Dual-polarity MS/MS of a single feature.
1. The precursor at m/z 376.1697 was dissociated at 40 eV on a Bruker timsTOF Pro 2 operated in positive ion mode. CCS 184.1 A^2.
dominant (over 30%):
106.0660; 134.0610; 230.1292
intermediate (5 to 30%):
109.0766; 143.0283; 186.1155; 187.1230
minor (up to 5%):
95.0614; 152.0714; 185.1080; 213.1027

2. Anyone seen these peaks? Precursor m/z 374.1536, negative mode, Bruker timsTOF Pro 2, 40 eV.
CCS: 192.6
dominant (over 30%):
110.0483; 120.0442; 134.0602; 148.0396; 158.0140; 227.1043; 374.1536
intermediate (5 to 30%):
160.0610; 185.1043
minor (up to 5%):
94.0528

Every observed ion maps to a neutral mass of 375.1624 from 376.1697 as [M+H]+; 375.1609 from 374.1536 as [M-H]-.
Q: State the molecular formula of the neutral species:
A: C19H25N3O3S
Q: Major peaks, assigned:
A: from the [M+H]+ precursor, 143.0283 C5H7N2OS+; 134.0610 C8H8NO+; 109.0766 C6H9N2+; 106.0660 C7H8N+
Q: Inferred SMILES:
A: Cc1nc(S(=O)(=O)Cc2ccc(C(N)=O)cc2)n(C2CCCCC2)c1C
